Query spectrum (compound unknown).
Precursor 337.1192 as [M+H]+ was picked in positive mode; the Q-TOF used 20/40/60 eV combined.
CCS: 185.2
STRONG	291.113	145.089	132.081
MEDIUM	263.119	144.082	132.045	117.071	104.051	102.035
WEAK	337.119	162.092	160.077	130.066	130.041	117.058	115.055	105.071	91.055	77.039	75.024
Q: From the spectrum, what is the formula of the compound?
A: C19H16N2O4
Q: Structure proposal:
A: N#Cc1ccc(OCC(=O)N2CCc3ccccc3C2C(=O)O)cc1
Q: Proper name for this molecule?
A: 2-[2-(4-cyanophenoxy)acetyl]-1,2,3,4-tetrahydroisoquinoline-1-carboxylic acid
